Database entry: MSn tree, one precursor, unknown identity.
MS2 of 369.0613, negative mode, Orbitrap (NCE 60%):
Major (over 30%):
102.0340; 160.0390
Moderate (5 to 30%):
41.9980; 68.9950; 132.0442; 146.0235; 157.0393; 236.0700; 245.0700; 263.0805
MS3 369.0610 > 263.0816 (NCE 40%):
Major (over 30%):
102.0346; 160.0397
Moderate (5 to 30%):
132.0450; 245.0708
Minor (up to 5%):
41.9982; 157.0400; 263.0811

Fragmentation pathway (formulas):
C17H13ClF3N2O2- -(CH2ClF3)-> C16H11N2O2-
{"adduct": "[M+Cl]-", "formula": "C17H13F3N2O2", "smiles": "N#Cc1cccc(C(=O)NCC(O)(c2ccccc2)C(F)(F)F)c1"}
